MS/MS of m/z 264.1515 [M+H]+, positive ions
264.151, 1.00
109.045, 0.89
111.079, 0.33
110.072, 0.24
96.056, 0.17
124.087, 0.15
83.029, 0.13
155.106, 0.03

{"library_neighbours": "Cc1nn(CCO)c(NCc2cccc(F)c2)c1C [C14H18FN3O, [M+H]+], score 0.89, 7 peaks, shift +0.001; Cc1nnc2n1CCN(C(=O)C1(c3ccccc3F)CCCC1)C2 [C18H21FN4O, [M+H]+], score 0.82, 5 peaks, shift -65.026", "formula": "C14H18FN3O", "diagnostic_ions": "109.045 = fluorobenzyl", "smiles": "Cc1nn(CCO)c(NCc2ccc(F)cc2)c1C", "name": "2-(5-{[(4-fluorophenyl)methyl]amino}-3,4-dimethyl-1H-pyrazol-1-yl)ethan-1-ol", "instrument": "Bruker timsTOF Pro 2", "collision_energy": "20/40/60 eV combined", "ccs": "161.1"}
